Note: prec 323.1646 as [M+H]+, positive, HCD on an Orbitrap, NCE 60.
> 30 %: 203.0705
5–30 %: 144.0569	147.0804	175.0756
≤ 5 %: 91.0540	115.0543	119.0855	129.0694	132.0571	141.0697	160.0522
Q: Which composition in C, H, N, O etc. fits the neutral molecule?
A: C21H22O3
Q: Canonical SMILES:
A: Cc1c(Cc2ccccc2)c(=O)oc2c(C)c(OC(C)C)ccc12
Q: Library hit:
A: 3-benzyl-7-isopropoxy-4,8-dimethyl-2H-chromen-2-one
